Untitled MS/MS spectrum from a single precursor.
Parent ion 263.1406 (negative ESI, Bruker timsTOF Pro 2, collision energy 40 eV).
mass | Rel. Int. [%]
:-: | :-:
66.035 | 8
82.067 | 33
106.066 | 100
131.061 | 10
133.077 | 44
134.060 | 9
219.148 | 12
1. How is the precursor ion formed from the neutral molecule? [M-H]-
2. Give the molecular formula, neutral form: C14H20N2O3
3. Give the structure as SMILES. Cc1cc(C)nc(C(=O)NC(CC(C)C)C(=O)O)c1
